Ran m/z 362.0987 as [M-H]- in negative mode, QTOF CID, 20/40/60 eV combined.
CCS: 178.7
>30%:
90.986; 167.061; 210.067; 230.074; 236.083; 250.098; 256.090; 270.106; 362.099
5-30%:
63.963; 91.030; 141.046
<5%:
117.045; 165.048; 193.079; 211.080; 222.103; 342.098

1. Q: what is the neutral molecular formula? C17H18FN3O3S
2. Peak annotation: 230.074 C12H9FN3O-, 167.061 C11H7N2-, 90.986 C2H3O2S-
3. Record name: 4-{2-[(2-fluorophenyl)amino]pyridine-3-carbonyl}-2-methyl-1lambda6-thiomorpholine-1,1-dione
4. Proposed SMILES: c1cccc(Nc2ncccc2C(=O)N2CCS(=O)(=O)C(C)C2)c1F
